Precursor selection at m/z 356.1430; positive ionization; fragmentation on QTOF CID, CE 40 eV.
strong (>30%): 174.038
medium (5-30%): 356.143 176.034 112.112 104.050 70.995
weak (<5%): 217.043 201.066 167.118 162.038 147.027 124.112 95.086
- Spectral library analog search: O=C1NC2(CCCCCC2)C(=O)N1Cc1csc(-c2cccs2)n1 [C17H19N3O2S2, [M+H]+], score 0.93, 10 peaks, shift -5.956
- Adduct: [M+H]+
- Mass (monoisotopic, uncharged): 355.1354
- Candidate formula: C19H21N3O2S
- Best-matching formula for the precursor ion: C19H22N3O2S+
- Fragment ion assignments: 174.038 C10H8NS+, 112.112 C7H14N+, 104.050 C7H6N+
- What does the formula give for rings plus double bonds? 11
- Substructure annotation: imide, urea, benzene ring, thiazole
- Compound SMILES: CC1CCCCC12NC(=O)N(Cc1csc(-c3ccccc3)n1)C2=O
